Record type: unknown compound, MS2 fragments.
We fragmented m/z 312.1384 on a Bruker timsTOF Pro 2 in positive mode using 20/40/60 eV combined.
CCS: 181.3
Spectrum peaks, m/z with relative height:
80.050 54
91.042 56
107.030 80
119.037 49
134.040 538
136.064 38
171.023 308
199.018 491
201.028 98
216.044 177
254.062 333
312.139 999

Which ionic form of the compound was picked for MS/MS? [M+H]+
Elemental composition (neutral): C14H21N3O3S
Enter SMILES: c1c(S(N)(=O)=O)cnc(C)c1C(=O)NCC1(C(C)C)CC1
